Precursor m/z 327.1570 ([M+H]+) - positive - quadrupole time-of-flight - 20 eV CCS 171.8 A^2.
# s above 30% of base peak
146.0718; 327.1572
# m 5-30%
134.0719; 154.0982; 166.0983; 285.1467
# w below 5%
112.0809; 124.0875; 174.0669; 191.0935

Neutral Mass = 326.1491
Precursor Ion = C16H19N6O2+
Fragments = 285.1467 C14H17N6O+, 174.0669 C9H8N3O+, 166.0983 C8H12N3O+, 154.0982 C7H12N3O+, 146.0718 C8H8N3+, 134.0719 C7H8N3+, 124.0875 C6H10N3+
Formula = C16H18N6O2
Rdbe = 11
Groups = lactam; pyridine; pyrazole
Smiles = CCN1CC(c2noc(Cn3ncc4cc(C)cnc43)n2)CC1=O
